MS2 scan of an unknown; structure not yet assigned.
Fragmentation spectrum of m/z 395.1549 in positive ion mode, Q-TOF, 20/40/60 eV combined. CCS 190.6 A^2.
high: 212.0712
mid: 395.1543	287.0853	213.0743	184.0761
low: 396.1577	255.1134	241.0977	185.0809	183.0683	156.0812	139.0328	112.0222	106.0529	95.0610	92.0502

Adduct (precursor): [M+H]+
What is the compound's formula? C21H22N4O2S
Structure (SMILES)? c1cc(C(=O)N2CCSCC2c2cnn(C)c2)ccc1Oc1ccc(C)cn1
